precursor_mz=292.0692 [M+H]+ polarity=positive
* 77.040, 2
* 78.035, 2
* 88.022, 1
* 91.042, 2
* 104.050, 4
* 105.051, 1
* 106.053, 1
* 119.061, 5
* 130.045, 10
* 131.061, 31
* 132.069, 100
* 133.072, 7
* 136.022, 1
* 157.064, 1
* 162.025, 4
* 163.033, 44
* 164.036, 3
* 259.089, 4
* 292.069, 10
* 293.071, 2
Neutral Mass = 291.0612
Candidate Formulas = C12H13N5S2 (+2.4 ppm), C7H19FN3O2PS2 (-7.2 ppm), C7H13F3N3O4P (+8.1 ppm); 51 CHNOPSFCl formulas within 10 ppm
Formula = C12H13N5S2
Groups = thioether; pyridine; imidazole
Smiles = CN(C)c1nnc(SCc2cccc3nccn23)s1
Instrument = Bruker timsTOF Pro 2
Collision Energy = 20/40/60 eV combined
Ccs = 163.9
